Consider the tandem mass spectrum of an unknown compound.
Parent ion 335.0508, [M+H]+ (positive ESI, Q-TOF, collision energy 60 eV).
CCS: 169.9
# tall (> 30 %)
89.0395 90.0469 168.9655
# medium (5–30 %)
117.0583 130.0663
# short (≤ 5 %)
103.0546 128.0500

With [M+H]+ as the ion type, we get M = 335.0508 - 1.0073 = 334.0435.
The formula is C14H15BrN4O (+1.8 ppm, RDBE 9).
Taking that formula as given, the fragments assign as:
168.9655 C7H6Br+, loss of C7H10N4O
90.0469 C7H6+, loss of C7H10BrN4O
89.0395 C7H5+, loss of C7H11BrN4O
Structural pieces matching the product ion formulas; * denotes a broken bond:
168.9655 *Cc1cccc(Br)c1
90.0469 *Cc1cccc(*)c1
89.0395 *Cc1cccc(*)c1
On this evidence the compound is N-[(3-bromophenyl)methyl]-N-(cyclopropylmethyl)-1H-1,2,3-triazole-4-carboxamide (C14H15BrN4O), SMILES O=C(c1c[nH]nn1)N(Cc1cccc(Br)c1)CC1CC1.
